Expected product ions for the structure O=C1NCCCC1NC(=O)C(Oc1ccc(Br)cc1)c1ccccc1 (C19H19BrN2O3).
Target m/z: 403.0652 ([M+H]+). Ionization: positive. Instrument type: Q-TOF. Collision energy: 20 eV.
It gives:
# ProductMz I(rel) annotation
70.066 2 C4H8N+
115.087 11 C5H11N2O+
203.119 46 C12H15N2O+
231.113 100 C13H15N2O2+
387.049 3 C19H18BrNO3+
